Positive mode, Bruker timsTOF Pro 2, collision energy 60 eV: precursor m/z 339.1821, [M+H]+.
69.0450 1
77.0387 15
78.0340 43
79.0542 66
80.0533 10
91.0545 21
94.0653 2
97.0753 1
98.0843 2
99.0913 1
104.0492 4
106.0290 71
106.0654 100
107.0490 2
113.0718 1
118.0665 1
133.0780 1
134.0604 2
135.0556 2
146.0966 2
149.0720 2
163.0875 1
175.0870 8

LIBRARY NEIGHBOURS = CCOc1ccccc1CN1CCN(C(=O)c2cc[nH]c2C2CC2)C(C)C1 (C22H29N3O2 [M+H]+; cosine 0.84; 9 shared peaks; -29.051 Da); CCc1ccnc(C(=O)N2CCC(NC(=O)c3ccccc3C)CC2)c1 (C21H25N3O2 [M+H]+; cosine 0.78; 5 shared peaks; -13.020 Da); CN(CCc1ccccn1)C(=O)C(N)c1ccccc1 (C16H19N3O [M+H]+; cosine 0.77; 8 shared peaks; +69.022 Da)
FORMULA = C19H22N4O2
PRECURSOR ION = C19H23N4O2+
FRAGMENTS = 106.0654 C7H8N+; 106.0290 C6H4NO+; 91.0545 C7H7+; 79.0542 C6H7+; 78.0340 C5H4N+
GROUPS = amide, tertiary amine, benzene ring, pyridine
NAME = 2-phenyl-2-[4-(pyridine-4-carbonyl)-1,4-diazepan-1-yl]acetamide
SMILES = NC(=O)C(c1ccccc1)N1CCCN(C(=O)c2ccncc2)CC1
